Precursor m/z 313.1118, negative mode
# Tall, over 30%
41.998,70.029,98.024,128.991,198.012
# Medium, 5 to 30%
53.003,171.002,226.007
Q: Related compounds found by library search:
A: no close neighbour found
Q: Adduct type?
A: [M-H]-
Q: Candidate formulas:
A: C11H18F4N4S (+0.8 ppm), C15H20ClFN2O2 (-2.1 ppm), C8H17ClF2N8O (+2.8 ppm), C16H24ClO2P (-3.7 ppm), C9H23N4O4PS (+4.2 ppm); 22 CHNOPSFCl formulas within 5 ppm
Q: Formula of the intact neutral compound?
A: C15H20ClFN2O2
Q: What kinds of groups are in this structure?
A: amide, alcohol, tertiary amine, benzene ring, piperidine, aryl fluoride, aryl chloride
Q: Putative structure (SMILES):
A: O=C(NC(CO)CN1CCCCC1)c1cc(F)cc(Cl)c1
Q: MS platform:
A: Orbitrap ID-X
Q: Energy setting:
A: NCE 45%
